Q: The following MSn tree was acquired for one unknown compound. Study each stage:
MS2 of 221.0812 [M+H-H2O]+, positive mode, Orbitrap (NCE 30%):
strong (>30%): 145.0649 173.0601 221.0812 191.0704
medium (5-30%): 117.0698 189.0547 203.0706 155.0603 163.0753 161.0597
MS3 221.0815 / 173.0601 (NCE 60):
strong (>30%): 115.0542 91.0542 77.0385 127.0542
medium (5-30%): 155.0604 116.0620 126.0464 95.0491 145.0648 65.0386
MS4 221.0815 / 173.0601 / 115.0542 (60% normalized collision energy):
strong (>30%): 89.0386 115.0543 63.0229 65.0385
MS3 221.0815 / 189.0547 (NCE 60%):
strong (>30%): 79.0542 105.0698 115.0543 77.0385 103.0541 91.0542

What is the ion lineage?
C12H13O4+, minus CH4O2 gives C11H9O2+, minus C2H2O2 gives C9H7+
C12H13O4+, minus CH4O gives C11H9O3+
Formula:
C12H14O5
What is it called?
(4R)-4,8-dihydroxy-7-(hydroxymethyl)-6-methoxy-1,2,3,4-tetrahydronaphthalen-1-one
Annotation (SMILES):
c1(O)c(CO)c(OC)cc2c1C(=O)CCC2O
